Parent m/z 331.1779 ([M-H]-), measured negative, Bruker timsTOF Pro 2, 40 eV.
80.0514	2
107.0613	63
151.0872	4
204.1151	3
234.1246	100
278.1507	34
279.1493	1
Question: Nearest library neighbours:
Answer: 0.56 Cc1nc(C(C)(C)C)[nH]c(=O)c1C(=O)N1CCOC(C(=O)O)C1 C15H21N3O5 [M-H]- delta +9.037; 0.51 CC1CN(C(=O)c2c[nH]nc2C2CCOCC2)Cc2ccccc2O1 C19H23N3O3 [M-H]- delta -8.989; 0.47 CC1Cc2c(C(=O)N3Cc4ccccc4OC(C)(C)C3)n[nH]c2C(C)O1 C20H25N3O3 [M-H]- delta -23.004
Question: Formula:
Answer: C17H24N4O3
Question: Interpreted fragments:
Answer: 278.1507 C14H20N3O3-; 234.1246 C12H16N3O2-; 151.0872 C8H11N2O-; 107.0613 C6H7N2-
Question: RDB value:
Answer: 8
Question: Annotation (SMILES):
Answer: C1c2c(C(=O)N(CCC#N)C3CCOCC3)n[nH]c2C(C)OC1C
